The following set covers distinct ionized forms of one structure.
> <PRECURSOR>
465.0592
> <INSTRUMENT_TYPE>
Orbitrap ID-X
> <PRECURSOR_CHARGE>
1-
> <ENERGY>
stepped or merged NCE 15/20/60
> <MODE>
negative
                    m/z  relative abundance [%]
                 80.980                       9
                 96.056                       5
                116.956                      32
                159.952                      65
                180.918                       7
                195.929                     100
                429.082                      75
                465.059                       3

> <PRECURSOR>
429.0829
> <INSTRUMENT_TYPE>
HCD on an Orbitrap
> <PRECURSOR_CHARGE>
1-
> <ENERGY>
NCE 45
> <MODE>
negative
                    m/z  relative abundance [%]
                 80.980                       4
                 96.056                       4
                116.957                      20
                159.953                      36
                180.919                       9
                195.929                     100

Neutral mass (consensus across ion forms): 430.0898 from 465.0592 as [M+Cl]-, 430.0902 from 429.0829 as [M-H]-
{"formula": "C17H23ClN4O3S2", "fragments": "from the [M-H]- precursor, 195.929 C4H3ClNO2S2-; 180.919 C4H2ClO2S2-; 159.953 C4H2NO2S2-; 116.957 C4H2ClS-; 96.056 C4H6N3-", "smiles": "Cc1cc(NC(=O)C2CCN(S(=O)(=O)c3ccc(Cl)s3)CC2)n(C(C)C)n1"}
